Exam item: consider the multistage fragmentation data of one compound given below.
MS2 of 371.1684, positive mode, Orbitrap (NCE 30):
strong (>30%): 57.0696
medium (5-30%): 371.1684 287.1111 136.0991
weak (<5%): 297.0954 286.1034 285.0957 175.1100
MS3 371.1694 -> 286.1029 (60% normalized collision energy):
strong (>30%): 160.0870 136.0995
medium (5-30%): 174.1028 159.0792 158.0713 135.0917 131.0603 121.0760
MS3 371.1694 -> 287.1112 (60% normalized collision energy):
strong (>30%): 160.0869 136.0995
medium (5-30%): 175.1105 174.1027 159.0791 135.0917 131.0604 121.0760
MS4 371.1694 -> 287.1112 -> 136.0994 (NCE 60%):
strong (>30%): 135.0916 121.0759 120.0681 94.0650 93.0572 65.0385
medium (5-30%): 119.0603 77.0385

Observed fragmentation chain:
C17H22F3N4O2+ -(C5H8O)-> C12H14F3N4O+ -(C4H2F3N2O)-> C8H12N2+
Q: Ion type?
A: [M+H]+
Q: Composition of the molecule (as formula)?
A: C17H21F3N4O2
Q: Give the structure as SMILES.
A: CN(C)c1ccc(NC(=O)C(C)(C)C)c(Cc2nnc(C(F)(F)F)o2)c1
